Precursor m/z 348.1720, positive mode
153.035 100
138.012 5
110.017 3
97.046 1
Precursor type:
[M+H]+
Monoisotopic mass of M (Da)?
347.1645
Which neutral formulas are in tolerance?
C18H22FN3O3 (+0.6 ppm), C17H27ClFNO3 (-4.7 ppm), C18H25ClF3N (+5.6 ppm), C13H25N5O4S (+5.8 ppm), C11H27F2N5OS2 (+6.4 ppm); 49 CHNOPSFCl formulas within 10 ppm
Formula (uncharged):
C18H22FN3O3
Which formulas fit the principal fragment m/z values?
153.035 C8H6FO2+
Which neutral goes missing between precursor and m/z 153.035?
C10H17N3O
rdbe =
9
Give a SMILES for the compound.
COCC1CN(C(=O)c2c(F)cccc2OC)CC1c1cnn(C)c1
Instrument:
Bruker timsTOF Pro 2
Which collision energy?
40 eV
Collision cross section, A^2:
180.9
